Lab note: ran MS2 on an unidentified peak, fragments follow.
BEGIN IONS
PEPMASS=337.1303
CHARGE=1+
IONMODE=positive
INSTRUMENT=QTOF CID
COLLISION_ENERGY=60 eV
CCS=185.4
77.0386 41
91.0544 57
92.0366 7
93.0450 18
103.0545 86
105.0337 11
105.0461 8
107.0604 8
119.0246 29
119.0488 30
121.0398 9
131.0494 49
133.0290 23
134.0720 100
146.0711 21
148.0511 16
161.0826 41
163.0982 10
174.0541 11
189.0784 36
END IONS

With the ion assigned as [M+H]+, the free molecule has mass 337.1303 - 1.0073 = 336.1230.
Entry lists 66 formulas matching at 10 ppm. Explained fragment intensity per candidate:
C11H16N10OS +0.3 ppm, 100%
C15H17FN4O4 -1.1 ppm, 100%
C18H16N4O3 +2.3 ppm, 100%
Tied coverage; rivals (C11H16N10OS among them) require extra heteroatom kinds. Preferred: C18H16N4O3, +2.3 ppm, RDBE 13.
MS2 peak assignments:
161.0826 C8H9N4+, loss of C10H8O3
134.0720 C7H8N3+, loss of C11H9NO3
131.0494 C9H7O+, loss of C9H10N4O2
103.0545 C8H7+, loss of C10H10N4O3
91.0544 C7H7+, loss of C11H10N4O3; benzyl/tropylium
Substructures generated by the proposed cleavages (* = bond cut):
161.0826 *Nc1cnc2c(c1)c(C)nn2C
91.0544 *Cc1ccccc1*
We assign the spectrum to N-{1,3-dimethyl-1H-pyrazolo[3,4-b]pyridin-5-yl}-1-oxo-3,4-dihydro-1H-2-benzopyran-3-carboxamide, formula C18H16N4O3, SMILES Cn1nc(C)c2cc(NC(=O)C3Cc4ccccc4C(=O)O3)cnc21.
Be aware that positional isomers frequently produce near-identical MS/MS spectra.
